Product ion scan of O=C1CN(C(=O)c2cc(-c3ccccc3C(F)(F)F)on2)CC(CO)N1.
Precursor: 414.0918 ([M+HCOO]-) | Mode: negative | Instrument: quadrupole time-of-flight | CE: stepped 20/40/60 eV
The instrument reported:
mz 145.0271 intensity 32 <C7H4F3->
mz 172.0202 intensity 30 <C10H3FNO->
mz 212.0331 intensity 48 <C10H5F3NO->
mz 242.0425 intensity 35
mz 297.0847 intensity 15
mz 324.0971 intensity 100 <C15H13F3N3O2->
mz 341.0756 intensity 39 <C15H12F3N2O4->
mz 368.0878 intensity 68 <C16H13F3N3O4->
